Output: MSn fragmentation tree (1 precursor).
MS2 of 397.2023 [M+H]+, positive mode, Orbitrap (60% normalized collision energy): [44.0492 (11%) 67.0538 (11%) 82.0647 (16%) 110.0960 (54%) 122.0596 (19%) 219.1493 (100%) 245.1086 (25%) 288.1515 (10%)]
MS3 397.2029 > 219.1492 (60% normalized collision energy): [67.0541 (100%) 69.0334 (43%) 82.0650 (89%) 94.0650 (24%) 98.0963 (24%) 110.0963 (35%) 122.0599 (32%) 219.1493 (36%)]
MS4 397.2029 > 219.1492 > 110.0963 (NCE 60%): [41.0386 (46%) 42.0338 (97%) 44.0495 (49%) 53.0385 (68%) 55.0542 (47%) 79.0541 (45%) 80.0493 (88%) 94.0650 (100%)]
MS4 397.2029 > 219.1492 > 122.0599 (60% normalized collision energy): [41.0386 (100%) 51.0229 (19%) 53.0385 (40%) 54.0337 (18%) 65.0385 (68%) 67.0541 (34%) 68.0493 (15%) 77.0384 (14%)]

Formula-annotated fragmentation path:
C22H26FN4O2+ -(C9H7FN2O)-> C13H19N2O+ -(C6H7NO)-> C7H12N+
C22H26FN4O2+ -(C9H7FN2O)-> C13H19N2O+ -(C6H11N)-> C7H8NO+
Formula	C22H25FN4O2
Smiles	Cc1nc2cc(F)ccc2c(=O)n1CC1CCN(Cc2cc(C3CC3)on2)CC1
